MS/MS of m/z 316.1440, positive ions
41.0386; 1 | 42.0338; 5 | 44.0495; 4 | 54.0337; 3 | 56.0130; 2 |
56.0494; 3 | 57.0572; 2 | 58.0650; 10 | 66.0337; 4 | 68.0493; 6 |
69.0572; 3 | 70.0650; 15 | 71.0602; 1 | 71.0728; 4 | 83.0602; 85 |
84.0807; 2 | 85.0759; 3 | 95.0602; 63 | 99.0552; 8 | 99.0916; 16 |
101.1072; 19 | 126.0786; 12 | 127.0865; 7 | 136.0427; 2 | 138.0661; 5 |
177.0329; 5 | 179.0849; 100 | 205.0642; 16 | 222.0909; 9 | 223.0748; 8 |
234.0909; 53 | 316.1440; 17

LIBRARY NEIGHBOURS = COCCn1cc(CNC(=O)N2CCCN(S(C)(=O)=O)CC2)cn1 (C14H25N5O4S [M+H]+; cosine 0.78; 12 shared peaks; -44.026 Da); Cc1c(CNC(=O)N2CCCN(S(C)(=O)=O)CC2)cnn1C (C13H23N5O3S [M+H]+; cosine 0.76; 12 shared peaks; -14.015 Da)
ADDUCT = [M+H]+
FORMULA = C12H21N5O3S
PRECURSOR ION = C12H22N5O3S+
FRAGMENTS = 234.0909 C8H16N3O3S+, 205.0642 C7H13N2O3S+, 179.0849 C6H15N2O2S+, 101.1072 C5H13N2+, 99.0916 C5H11N2+, 95.0602 C5H7N2+, 83.0602 C4H7N2+, 70.0650 C4H8N+
SMILES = Cc1[nH]ncc1CNC(=O)N1CCCN(S(C)(=O)=O)CC1
INSTRUMENT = Orbitrap ID-X, MSn scans merged into one pseudo-MS2
COLLISION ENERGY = NCE 15/20/40/60 merged
